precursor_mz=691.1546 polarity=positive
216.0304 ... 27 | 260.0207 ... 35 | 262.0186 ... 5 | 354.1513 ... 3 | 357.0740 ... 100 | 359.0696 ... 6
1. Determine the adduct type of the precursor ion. [2M+Na]+
2. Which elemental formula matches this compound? C15H15ClN4O3
3. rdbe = 10
4. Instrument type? Bruker timsTOF Pro 2
5. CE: 40 eV
6. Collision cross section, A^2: 263.5
